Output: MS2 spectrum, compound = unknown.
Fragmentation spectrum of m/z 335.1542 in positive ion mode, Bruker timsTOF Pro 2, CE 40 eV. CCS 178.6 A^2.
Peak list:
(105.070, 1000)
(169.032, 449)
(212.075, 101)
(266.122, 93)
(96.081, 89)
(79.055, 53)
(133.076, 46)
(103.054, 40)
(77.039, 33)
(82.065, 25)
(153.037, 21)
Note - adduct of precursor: [M+H]+. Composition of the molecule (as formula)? C16H22N4O2S. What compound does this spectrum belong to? 1-(3,4-dimethylbenzenesulfonyl)-3-[(1H-1,2,4-triazol-1-yl)methyl]piperidine. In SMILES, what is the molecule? n1cncn1CC1CCCN(S(=O)(=O)c2ccc(C)c(C)c2)C1.
